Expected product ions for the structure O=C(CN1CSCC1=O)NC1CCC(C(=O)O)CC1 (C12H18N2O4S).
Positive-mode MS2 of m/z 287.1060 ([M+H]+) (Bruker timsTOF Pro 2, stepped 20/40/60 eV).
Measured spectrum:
79.0553 4 C6H7+
81.0713 14 C6H9+
88.0227 76 C3H6NS+
112.0400 3 C5H6NO2+
116.0174 80 C4H6NOS+
126.0923 38 C7H12NO+
138.0920 7 C8H12NO+
144.0120 100 C5H6NO2S+
144.1025 16 C7H14NO2+
166.0871 17 C9H12NO2+
213.1243 4 C10H17N2O3+
269.0958 10 C12H17N2O3S+
287.1068 20 C12H19N2O4S+
Ion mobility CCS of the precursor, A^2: 165.5
